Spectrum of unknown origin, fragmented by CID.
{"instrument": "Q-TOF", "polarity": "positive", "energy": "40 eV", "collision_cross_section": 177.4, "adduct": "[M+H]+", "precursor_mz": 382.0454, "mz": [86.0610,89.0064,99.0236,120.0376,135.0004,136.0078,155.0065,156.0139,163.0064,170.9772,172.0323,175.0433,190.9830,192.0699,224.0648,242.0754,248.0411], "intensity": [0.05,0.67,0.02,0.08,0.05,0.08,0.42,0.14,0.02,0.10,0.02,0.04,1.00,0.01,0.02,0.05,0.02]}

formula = C15H18Cl2FNO3S
smiles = c1(F)ccc(Cl)c(C(C)NC(=O)C(C)(C)S(=O)(=O)C2CC2)c1Cl
